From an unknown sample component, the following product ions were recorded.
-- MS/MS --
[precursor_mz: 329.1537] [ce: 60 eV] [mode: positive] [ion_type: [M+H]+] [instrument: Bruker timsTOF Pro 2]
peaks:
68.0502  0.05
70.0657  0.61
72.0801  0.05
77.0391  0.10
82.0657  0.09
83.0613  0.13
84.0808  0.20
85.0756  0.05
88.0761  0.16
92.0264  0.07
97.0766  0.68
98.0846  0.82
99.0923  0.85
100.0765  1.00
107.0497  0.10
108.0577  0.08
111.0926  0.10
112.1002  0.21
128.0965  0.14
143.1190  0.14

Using [M+H]+, the arithmetic 329.1537 - 1.0073 gives 328.1464 Da for M.
Of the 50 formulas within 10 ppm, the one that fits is C15H24N2O4S (+2.3 ppm, RDBE 5).
Fragment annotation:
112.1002 C6H12N2+, loss of C9H13O4S
100.0765 C5H10NO+, loss of C10H15NO3S
99.0923 C5H11N2+, loss of C10H14O4S
98.0846 C5H10N2+, loss of C10H15O4S
97.0766 C5H9N2+, loss of C10H16O4S
84.0808 C5H10N+, loss of C10H15NO4S
70.0657 C4H8N+, loss of C11H17NO4S
Assigned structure C(CO)N1CCN(CCS(=O)(=O)c2cccc(OC)c2)CC1; molecular formula C15H24N2O4S.
